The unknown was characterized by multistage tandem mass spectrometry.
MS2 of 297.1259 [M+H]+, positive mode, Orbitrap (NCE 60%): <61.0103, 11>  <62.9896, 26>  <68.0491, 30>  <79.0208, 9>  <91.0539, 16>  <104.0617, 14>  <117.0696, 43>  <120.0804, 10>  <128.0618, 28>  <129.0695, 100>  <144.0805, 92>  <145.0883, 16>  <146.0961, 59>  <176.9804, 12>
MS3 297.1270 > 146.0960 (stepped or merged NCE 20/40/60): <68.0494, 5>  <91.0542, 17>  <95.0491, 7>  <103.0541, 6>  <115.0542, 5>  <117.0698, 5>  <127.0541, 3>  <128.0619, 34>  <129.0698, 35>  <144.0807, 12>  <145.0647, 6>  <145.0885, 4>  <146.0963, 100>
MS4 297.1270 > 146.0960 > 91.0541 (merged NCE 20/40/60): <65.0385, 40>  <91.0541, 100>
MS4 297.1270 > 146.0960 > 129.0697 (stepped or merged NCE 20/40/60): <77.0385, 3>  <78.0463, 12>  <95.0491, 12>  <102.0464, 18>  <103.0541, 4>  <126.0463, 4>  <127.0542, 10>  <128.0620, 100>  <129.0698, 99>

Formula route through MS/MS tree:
C14H21N2O3S+ -(C4H9NO3S)-> C10H12N+ -(C3H5N)-> C7H7+
C14H21N2O3S+ -(C4H9NO3S)-> C10H12N+ -(H3N)-> C10H9+
MolecularFormula: C14H20N2O3S. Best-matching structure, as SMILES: CC(C(=O)N1CC(N)C(c2ccccc2)C1)S(C)(=O)=O.
